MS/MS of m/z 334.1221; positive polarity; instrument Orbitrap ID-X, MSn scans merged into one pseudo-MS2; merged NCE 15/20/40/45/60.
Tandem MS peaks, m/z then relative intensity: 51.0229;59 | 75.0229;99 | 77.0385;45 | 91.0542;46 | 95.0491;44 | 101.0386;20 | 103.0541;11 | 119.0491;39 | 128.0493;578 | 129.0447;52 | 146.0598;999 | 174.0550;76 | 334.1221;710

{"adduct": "[M+H]+", "formula": "C16H19N3O3S", "fragments": "128.0493 C9H6N+, 77.0385 C6H5+, 51.0229 C4H3+", "diagnostic_ions": "77.0385 = phenyl", "name": "1-[4-(ethanesulfonyl)piperazine-1-carbonyl]isoquinoline", "smiles": "c1cccc2ccnc(C(=O)N3CCN(S(=O)(=O)CC)CC3)c12"}
